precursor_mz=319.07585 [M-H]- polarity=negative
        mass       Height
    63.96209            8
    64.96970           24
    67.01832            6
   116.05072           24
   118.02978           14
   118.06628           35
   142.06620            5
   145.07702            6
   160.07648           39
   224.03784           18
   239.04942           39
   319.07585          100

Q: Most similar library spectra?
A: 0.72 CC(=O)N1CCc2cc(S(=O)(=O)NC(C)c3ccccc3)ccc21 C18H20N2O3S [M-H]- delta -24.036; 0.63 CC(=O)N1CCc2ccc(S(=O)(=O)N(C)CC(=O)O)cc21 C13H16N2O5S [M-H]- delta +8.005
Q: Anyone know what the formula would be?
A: C15H16N2O4S
Q: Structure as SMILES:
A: CC(=O)N1CCc2cc(S(=O)(=O)NCc3ccco3)ccc21
Q: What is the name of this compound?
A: 1-acetyl-N-(2-furylmethyl)-5-indolinesulfonamide
Q: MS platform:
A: Orbitrap ID-X, MSn scans merged into one pseudo-MS2
Q: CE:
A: stepped or merged NCE 20/40/45/60
